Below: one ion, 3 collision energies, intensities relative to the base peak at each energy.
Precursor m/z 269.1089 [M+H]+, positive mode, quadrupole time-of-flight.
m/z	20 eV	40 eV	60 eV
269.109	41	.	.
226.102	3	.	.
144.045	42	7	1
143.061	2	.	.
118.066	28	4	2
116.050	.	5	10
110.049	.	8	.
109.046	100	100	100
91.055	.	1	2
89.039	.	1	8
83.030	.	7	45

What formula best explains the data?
C16H13FN2O
What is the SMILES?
O=C(NCc1ccc(F)cc1)c1ccc2cc[nH]c2c1
